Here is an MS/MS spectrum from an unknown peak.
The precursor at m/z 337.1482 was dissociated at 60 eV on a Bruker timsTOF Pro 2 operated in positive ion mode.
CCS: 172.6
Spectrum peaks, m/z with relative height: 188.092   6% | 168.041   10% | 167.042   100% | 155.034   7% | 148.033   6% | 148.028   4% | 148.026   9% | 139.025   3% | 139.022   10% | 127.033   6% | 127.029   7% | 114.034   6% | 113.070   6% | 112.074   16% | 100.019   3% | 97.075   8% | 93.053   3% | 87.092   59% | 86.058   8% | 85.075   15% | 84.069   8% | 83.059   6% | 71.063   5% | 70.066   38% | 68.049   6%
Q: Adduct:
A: [M+H]+
Q: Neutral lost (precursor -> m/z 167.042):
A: C8H14N2O2
Q: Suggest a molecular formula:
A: C16H18F2N4O2
Q: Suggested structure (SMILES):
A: C(CNc1c(F)cc(C#N)cc1F)C(=O)N1CCN(C(C)=O)CC1
